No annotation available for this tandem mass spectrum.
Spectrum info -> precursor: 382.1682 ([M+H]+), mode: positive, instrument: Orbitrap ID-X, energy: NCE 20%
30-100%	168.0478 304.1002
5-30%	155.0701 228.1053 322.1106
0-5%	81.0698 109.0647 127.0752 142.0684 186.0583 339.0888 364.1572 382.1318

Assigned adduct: [M+H]+. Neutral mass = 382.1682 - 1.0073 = 381.1609 Da.
A 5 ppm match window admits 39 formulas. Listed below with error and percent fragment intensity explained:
C19H27NO5S -0.2 ppm, 99%
C17H29F2NO2S2 +0.4 ppm, 99%
C14H28ClN5O3S +2.1 ppm, 99%
C13H28N5O4PS +2.5 ppm, 99%
Candidate C19H27NO5S preferred (-0.2 ppm, RDBE 7); candidates such as C17H29F2NO2S2 achieve the same coverage only with more heteroatom kinds.
MS2 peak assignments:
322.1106 C16H20NO4S+, loss of C3H8O
304.1002 C16H18NO3S+, loss of C3H10O2
228.1053 C11H18NO2S+, loss of C8H10O3
186.0583 C8H12NO2S+, loss of C11H16O3
168.0478 C8H10NOS+, loss of C11H18O4
155.0701 C8H11O3+, loss of C11H17NO2S
The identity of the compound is CCc1c(C)sc(NC(=O)C2CCCCC2C(=O)O)c1C(=O)OC(C)C, formula C19H27NO5S.
Record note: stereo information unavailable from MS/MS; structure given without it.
